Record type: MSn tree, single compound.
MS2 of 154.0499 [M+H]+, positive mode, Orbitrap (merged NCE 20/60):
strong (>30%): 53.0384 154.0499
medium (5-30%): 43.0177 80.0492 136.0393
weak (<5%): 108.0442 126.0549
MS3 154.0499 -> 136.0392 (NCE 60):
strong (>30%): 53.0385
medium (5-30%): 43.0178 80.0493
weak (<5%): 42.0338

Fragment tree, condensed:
C7H8NO3+ -(H2O)-> C7H6NO2+
Q: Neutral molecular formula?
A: C7H7NO3
Q: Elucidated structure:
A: O=c1[nH]c(C)ccc1C(=O)O
Q: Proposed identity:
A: 2-Hydroxy-6-methylnicotinic acid
